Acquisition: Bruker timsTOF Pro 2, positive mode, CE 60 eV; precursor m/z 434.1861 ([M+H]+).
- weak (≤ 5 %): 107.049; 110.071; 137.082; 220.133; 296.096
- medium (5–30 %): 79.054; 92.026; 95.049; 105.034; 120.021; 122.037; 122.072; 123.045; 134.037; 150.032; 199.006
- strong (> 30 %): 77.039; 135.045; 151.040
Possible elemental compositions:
C20H27N5O4S (+1.0 ppm), C18H35ClF2NO2PS (+1.3 ppm), C17H25F6N3O3 (-2.7 ppm), C15H28ClN9O2S (+3.0 ppm), C18H37Cl2NO4S (-7.4 ppm); 155 CHNOPSFCl formulas within 10 ppm
Which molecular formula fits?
C20H27N5O4S
Give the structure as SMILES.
COc1ccc(S(=O)(=O)N2CCCCCC2)cc1C(=O)NCc1nnc2n1CCC2
Identity:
5-(azepane-1-sulfonyl)-2-methoxy-N-({5H,6H,7H-pyrrolo[2,1-c][1,2,4]triazol-3-yl}methyl)benzamide
